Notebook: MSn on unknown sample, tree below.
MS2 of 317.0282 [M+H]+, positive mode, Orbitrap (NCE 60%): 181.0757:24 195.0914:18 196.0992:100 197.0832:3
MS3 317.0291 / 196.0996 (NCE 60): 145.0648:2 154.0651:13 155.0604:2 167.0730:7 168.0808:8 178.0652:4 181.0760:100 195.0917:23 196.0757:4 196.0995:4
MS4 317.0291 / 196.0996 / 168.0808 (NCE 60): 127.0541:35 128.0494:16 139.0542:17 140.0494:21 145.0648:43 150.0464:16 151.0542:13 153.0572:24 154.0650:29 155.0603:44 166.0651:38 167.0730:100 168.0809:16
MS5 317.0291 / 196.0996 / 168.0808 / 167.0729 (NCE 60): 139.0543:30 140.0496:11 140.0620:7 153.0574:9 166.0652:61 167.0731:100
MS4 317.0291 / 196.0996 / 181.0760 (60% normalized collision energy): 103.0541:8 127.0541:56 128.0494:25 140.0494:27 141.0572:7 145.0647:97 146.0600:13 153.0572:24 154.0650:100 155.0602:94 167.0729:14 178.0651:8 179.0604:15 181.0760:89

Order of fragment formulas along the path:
C15H14BrN2O+, minus C2H2BrO gives C13H12N2+, minus CH2N gives C12H10N+, minus H gives C12H9N+
C15H14BrN2O+, minus C2H2BrO gives C13H12N2+, minus CH3 gives C12H9N2+
formula: C15H13BrN2O
smiles: CC(=O)Nc1ccc2c(c1)c1cc(Br)ccc1n2C
